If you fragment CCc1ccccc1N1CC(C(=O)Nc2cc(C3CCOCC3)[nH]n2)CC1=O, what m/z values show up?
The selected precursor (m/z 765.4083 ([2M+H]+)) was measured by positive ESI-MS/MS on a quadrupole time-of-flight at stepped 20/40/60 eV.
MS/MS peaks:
134.0969; 22% "C9H12N+",
168.1138; 3% "C8H14N3O+",
216.1025; 6% "C13H14NO2+",
222.1246; 3% "C11H16N3O2+",
232.1086; 3% "C12H14N3O2+",
250.1196; 84% "C12H16N3O3+",
383.2096; 100% "C21H27N4O3+"
